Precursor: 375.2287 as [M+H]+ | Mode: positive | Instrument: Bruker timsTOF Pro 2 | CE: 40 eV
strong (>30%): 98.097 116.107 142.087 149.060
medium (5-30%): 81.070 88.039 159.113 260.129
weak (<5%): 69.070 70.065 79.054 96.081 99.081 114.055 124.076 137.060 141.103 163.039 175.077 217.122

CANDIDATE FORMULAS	C21H30N2O4 (+2.3 ppm), C11H29ClF2N10 (-5.1 ppm), C16H30F4N2O3 (+5.8 ppm), C19H29F3N2O2 (+8.8 ppm); 40 CHNOPSFCl formulas within 10 ppm
FORMULA	C21H30N2O4
SMILES	O=C(NCC1(c2ccc3c(c2)OCCO3)CCCC1)N1CCCC(CO)C1
